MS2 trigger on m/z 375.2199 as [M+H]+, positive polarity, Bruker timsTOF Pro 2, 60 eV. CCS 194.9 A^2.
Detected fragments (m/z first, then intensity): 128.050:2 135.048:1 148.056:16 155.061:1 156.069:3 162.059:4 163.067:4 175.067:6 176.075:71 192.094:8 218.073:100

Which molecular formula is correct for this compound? C20H27FN4O2. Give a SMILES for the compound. O=C(NCc1ccc(-n2ccnc2)c(F)c1)NC(CCO)C1CCCCC1.
